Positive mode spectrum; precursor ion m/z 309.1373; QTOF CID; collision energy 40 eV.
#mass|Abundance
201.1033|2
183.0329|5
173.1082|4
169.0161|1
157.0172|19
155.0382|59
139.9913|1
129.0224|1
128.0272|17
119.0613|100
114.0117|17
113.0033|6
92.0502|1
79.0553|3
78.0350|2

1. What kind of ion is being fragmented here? [M+H]+
2. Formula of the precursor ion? C16H22ClN2O2+
3. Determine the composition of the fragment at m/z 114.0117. C5H5ClN+
4. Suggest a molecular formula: C16H21ClN2O2
5. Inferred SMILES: CCOC1CC(NC(=O)c2ccncc2Cl)C12CCCC2
